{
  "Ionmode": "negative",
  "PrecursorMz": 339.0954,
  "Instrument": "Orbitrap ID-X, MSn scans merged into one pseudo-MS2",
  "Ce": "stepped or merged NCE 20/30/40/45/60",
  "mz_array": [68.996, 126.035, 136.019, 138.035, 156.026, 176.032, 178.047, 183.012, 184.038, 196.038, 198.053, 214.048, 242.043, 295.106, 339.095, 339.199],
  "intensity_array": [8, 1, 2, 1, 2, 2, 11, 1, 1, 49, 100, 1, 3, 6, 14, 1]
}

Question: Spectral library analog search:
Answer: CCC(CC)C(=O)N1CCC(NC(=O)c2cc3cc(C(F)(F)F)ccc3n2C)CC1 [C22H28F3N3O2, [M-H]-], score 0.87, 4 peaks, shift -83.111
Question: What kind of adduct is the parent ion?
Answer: [M-H]-
Question: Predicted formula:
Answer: C16H15F3N2O3
Question: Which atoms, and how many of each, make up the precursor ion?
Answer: C16H14F3N2O3-
Question: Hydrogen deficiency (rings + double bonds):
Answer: 9
Question: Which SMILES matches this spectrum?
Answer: Cn1c(C(=O)N2CCC(C(=O)O)C2)cc2cc(C(F)(F)F)ccc21
